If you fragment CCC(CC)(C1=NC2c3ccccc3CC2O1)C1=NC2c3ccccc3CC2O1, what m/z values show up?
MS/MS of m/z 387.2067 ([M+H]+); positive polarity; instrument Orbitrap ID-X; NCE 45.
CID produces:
91.0538 23 C7H7+
96.0803 46 C6H10N+
105.0695 61 C8H9+
115.0538 455 C9H7+
132.0805 22 C9H10N+
133.0644 999 C9H9O+
158.0597 40 C10H8NO+
255.1493 441 C16H19N2O+
